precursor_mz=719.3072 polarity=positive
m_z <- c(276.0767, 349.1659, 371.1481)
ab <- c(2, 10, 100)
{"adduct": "[2M+Na]+", "formula": "C20H20N4O2", "precursor_ion": "C40H40N8NaO4+", "fragments": "371.1481 C20H20N4NaO2+", "rdbe": "13", "name": "N-[3-(diethylcarbamoyl)phenyl]quinoxaline-2-carboxamide", "smiles": "CCN(CC)C(=O)c1cccc(NC(=O)c2cnc3ccccc3n2)c1", "instrument": "Bruker timsTOF Pro 2", "collision_energy": "20/40/60 eV combined", "ccs": "268.4"}
